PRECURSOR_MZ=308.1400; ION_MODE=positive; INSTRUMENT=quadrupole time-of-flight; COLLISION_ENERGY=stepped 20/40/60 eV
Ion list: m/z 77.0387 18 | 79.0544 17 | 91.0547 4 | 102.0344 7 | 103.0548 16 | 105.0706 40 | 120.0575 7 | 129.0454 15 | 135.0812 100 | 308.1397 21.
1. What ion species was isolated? [M+H]+
2. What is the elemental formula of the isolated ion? C18H18N3O2+
3. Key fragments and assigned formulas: 135.0812 C9H11O+, 105.0706 C8H9+, 77.0387 C6H5+
4. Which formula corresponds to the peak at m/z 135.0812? C9H11O+
5. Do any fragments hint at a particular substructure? 91.0547 = benzyl/tropylium; 77.0387 = phenyl
6. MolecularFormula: C18H17N3O2
7. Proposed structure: c1ccc(OC)c(CCNC(=O)c2cnc3ccccc3n2)c1
